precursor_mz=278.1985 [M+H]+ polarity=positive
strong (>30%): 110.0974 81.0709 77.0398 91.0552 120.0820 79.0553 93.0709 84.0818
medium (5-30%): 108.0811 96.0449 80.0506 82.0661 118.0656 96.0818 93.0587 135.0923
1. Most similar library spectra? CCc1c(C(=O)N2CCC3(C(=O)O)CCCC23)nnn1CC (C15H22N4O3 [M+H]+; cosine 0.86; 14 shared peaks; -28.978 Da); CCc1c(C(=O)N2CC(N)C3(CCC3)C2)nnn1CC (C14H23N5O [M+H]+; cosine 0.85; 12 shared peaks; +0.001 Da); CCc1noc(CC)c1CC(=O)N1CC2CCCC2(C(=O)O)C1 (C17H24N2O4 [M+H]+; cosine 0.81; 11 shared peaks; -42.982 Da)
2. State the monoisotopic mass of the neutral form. 277.1903
3. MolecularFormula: C14H23N5O
4. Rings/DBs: 6
5. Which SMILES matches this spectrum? CCc1c(C(=O)N2CC3CCCC3(N)C2)nnn1CC
6. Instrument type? Bruker timsTOF Pro 2
7. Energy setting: 60 eV
8. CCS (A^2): 168.5
